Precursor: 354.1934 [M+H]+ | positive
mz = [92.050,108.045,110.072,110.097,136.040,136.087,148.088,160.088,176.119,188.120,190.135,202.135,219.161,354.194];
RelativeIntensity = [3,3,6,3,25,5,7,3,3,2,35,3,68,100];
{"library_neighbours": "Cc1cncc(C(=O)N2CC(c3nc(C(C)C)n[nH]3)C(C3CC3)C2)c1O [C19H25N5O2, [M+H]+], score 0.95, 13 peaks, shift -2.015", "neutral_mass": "353.1852", "formula": "C19H23N5O2", "fragments": "219.161 C12H19N4+, 190.135 C11H16N3+, 136.040 C7H6NO2+", "smiles": "Cc1cncc(C(=O)N2CC(c3nc(C4CC4)n[nH]3)C(C3CC3)C2)c1O", "instrument": "Bruker timsTOF Pro 2", "collision_energy": "stepped 20/40/60 eV", "ccs": "186.8"}
